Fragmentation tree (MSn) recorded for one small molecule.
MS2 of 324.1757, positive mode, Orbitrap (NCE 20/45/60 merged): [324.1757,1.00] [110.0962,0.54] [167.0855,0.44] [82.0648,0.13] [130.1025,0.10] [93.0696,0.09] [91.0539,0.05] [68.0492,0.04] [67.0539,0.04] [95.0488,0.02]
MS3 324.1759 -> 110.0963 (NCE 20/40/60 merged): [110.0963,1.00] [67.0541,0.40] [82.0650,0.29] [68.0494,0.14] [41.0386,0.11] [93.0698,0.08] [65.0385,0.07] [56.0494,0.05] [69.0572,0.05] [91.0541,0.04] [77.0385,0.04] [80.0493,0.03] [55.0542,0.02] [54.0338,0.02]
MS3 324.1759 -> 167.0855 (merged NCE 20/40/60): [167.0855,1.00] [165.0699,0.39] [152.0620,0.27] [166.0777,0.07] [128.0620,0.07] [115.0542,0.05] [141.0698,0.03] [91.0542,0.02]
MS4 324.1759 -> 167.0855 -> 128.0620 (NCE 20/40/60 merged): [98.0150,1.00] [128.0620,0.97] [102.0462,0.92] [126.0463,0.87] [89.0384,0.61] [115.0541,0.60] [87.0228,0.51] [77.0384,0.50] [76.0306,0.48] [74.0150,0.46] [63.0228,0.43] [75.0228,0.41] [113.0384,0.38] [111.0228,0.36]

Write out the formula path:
C21H23FNO+ -(C14H11FO)-> C7H12N+
C21H23FNO+ -(C8H12FNO)-> C13H11+ -(C3H3)-> C10H8+
1. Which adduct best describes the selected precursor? [M+H]+
2. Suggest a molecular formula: C21H22FNO
3. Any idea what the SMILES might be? O=C(Cc1ccc(-c2ccccc2)cc1)N1C2CCC1CC(F)C2
